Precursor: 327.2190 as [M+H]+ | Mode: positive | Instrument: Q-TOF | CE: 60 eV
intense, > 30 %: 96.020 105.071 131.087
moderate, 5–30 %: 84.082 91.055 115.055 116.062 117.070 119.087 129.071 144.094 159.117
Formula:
C19H26N4O
Structure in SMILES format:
Cc1ccccc1C1CCN(C(=O)c2ncn(C(C)(C)C)n2)CC1
What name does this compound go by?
1-(1-tert-butyl-1H-1,2,4-triazole-3-carbonyl)-4-(2-methylphenyl)piperidine
